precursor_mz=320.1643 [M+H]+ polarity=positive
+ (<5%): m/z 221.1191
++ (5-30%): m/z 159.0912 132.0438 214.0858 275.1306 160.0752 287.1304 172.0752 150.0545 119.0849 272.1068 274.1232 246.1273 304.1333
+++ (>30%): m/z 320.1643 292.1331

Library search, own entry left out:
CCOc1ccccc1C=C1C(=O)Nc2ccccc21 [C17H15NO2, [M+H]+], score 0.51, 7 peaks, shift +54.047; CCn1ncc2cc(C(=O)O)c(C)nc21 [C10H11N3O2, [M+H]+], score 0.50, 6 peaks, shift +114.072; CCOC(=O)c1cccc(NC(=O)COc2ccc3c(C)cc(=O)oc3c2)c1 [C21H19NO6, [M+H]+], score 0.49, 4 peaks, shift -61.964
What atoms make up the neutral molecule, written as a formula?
C21H21NO2
Annotated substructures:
benzene ring; pyridine
Can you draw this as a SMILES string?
Cc1cc(C)c(-c2c(O)c3cccc4c3n(c2=O)CCC4)c(C)c1
MS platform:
Orbitrap ID-X
Energy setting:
60% (normalized)
